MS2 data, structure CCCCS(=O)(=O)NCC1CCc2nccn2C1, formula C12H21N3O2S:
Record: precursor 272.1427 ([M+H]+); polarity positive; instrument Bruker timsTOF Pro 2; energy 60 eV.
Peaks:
81.045,17 (C4H5N2+)
82.053,14 (C4H6N2+)
94.053,3 (C5H6N2+)
95.061,32 (C5H7N2+)
106.053,7 (C6H6N2+)
107.061,13 (C6H7N2+)
119.061,8 (C7H7N2+)
121.077,100 (C7H9N2+)
123.089,5
133.076,3 (C8H9N2+)
135.092,3 (C8H11N2+)
152.119,2 (C8H14N3+)
